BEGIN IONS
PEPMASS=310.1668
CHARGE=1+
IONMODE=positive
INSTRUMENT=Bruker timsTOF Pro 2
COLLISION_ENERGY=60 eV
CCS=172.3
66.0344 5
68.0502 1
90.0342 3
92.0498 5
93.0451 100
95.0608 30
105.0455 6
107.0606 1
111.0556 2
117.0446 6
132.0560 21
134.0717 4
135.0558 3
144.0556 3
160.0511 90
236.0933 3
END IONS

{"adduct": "[M+H]+", "formula": "C17H19N5O", "groups": "amide, benzene ring, imidazole", "smiles": "Cc1cnc(C(=O)Nc2nc3ccccc3n2C(C)(C)C)cn1"}
